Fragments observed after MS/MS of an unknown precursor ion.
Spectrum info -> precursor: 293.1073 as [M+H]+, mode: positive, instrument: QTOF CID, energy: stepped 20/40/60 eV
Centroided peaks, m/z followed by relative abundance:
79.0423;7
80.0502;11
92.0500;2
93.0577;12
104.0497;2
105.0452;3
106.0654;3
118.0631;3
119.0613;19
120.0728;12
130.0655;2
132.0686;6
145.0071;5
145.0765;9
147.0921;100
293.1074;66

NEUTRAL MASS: 292.0994
FRAGMENTS: 147.0921 C9H11N2+, 145.0765 C9H9N2+, 119.0613 C7H7N2+, 93.0577 C6H7N+, 80.0502 C5H6N+
FORMULA: C13H16N4O2S
SMILES: C1CCN(S(=O)(=O)c2cnn(C)c2)C1c1ccncc1
